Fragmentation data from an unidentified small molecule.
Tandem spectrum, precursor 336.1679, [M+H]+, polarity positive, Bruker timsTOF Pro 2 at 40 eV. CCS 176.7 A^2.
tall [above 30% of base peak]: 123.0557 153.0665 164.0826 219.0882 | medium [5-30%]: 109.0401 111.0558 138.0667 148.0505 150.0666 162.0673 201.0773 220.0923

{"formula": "C15H21N5O4", "smiles": "COCc1nn(C)cc1C(=O)NC1COCC1Oc1cnn(C)c1", "name": "3-(methoxymethyl)-1-methyl-N-[(3S,4S)-4-[(1-methyl-1H-pyrazol-4-yl)oxy]oxolan-3-yl]-1H-pyrazole-4-carboxamide"}
